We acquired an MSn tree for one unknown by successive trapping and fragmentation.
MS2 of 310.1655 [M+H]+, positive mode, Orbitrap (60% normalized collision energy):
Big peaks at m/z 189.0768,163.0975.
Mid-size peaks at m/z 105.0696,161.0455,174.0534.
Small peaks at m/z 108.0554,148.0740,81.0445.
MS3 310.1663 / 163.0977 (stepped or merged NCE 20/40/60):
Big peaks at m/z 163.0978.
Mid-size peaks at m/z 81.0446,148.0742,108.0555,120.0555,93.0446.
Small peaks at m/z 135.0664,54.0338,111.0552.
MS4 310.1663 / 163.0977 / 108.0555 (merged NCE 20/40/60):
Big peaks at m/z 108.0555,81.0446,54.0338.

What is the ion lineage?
C17H20N5O+, minus C9H9NO gives C8H11N4+, minus C3H5N gives C5H6N3+
- Neutral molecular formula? C17H19N5O
- What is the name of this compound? 3-{2-ETHYL-[1,2,4]TRIAZOLO[1,5-A]PYRIDIN-8-YL}-1-(2-PHENYLETHYL)UREA
- Connectivity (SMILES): CCc1nc2c(NC(=O)NCCc3ccccc3)cccn2n1
